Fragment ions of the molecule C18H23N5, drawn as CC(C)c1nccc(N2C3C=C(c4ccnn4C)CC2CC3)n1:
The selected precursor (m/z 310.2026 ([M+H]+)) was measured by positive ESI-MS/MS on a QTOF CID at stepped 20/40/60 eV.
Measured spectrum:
91.055: 17 (C7H7+)
95.061: 20
107.061: 4 (C6H7N2+)
117.058: 4 (C8H7N+)
123.080: 5 (C6H9N3+)
138.104: 31 (C7H12N3+)
145.077: 4 (C9H9N2+)
157.077: 4 (C10H9N2+)
158.084: 5 (C10H10N2+)
173.108: 30 (C11H13N2+)
310.203: 100 (C18H24N5+)
Collision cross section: 181.3
